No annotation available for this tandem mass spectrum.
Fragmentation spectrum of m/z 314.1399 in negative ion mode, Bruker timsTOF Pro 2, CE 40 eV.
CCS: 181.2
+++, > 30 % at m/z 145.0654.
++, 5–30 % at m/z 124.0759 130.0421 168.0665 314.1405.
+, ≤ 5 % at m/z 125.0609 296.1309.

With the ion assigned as [M-H]-, the free molecule has mass 314.1399 + 1.0073 = 315.1472.
Within 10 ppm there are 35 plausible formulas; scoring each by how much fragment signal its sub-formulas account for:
C18H21NO4 +0.4 ppm, 100%
C11H21N7O2S -1.8 ppm, 100%
C15H22FNO5 -3.3 ppm, 100%
Fragment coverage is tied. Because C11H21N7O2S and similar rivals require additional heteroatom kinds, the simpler C18H21NO4 is chosen (+0.4 ppm; RDBE 9).
Main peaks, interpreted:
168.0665 C8H10NO3-, loss of C10H10O
145.0654 C10H9O-, loss of C8H11NO3
130.0421 C9H6O-, loss of C9H14NO3
124.0759 C7H10NO-, loss of C11H10O3
Substructure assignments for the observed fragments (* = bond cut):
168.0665 *C(=O)NC1CCC(C(=O)O)CC1
145.0654 *c1coc2ccc(CC)cc12
130.0421 *Cc1ccc2occ(*)c2c1
Top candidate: 4-(5-ethyl-1-benzofuran-3-amido)cyclohexane-1-carboxylic acid, C18H21NO4, SMILES CCc1ccc2occ(C(=O)NC3CCC(C(=O)O)CC3)c2c1
